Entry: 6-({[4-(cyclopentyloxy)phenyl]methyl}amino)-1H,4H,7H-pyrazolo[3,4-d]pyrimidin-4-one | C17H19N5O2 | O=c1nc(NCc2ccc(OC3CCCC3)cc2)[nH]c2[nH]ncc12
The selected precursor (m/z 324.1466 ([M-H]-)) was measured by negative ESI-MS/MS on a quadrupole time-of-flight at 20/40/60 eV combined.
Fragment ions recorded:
MAJOR, above 30% of base peak: 254.0686 324.1473
MODERATE, 5-30%: 106.0293 108.0206 120.0460 133.0157 145.0418 149.0349 215.1193
MINOR, below 5%: 107.0133 134.0244
Ion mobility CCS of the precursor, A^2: 190.8
